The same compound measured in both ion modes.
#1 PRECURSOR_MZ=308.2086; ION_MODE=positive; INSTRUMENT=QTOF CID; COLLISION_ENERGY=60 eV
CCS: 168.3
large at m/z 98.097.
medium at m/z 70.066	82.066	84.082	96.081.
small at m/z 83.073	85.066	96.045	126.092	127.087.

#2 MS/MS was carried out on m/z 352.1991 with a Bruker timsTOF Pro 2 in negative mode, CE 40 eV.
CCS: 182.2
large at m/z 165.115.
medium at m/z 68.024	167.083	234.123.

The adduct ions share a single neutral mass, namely 307.2013 from 308.2086 as [M+H]+, 307.2009 from 352.1991 as [M+HCOO]-.
FORMULA	C15H25N5O2
FRAGMENTS	from the [M+HCOO]- precursor, 165.115 C8H13N4-, 68.024 C2H2N3-
SMILES	C1CCC(O)(Cn2ccnn2)CN1C(=O)CN(CC)C1CC1
